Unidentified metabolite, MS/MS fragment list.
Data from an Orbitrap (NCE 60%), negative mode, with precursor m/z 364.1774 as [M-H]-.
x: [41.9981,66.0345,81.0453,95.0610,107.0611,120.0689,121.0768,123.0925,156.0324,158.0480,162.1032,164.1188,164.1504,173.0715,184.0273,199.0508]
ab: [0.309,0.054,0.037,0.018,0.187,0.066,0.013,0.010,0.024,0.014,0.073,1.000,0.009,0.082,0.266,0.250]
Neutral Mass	365.1852
Precursor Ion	C20H22N5O2-
Fragments	199.0508 C11H7N2O2-, 164.1188 C9H14N3-, 41.9981 CNO-
Diagnostic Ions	41.9981 = cyanate
Formula	C20H23N5O2
Smiles	Cc1[nH]ncc1C1CCN(C(=O)Nc2ccc3ccc(=O)n(C)c3c2)CC1
